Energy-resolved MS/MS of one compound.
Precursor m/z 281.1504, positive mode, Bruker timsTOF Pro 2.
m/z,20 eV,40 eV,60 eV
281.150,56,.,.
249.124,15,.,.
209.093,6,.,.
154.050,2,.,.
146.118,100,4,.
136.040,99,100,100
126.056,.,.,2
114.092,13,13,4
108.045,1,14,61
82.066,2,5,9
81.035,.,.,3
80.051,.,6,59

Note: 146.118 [C7H16NO2+] is the top peak at low CE, replaced by 136.040 [C7H6NO2+] once the energy is high.
PRECURSOR_TYPE: [M+H]+
Key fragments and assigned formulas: 249.124 C13H17N2O3+, 146.118 C7H16NO2+, 136.040 C7H6NO2+, 114.092 C6H12NO+, 108.045 C6H6NO+, 80.051 C5H6N+
What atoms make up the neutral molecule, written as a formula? C14H20N2O4
Any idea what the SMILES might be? COCC1CC(OC)CN1C(=O)c1ccc(C)[nH]c1=O
